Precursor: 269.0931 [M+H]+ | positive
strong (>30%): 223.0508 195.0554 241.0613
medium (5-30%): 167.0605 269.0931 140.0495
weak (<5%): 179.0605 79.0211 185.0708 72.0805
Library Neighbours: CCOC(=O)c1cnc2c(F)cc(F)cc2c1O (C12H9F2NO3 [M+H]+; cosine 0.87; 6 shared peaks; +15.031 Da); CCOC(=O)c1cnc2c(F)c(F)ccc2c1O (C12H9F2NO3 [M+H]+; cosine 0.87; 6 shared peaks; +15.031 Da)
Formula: C15H12N2O3
Rdbe: 11
Smiles: CCOC(=O)c1c[nH]c2c(ccc3cccnc32)c1=O
Instrument: Orbitrap ID-X
Collision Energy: stepped or merged NCE 20/30/60
